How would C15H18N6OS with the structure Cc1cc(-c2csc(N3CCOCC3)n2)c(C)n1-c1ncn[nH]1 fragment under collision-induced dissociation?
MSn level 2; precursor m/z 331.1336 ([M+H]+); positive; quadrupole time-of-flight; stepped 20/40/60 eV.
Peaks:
+ 0-5%: 91.055	150.038	175.098	203.052	204.051	217.056	244.065 [C11H10N5S+]. ++ 5-30%: 86.006 [C3H4NS+]	109.051	130.033	135.027	185.083	186.089	219.069	247.090 [C13H15N2OS+]. +++ 30-100%: 331.134 [C15H19N6OS+].
CCS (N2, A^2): 182.1
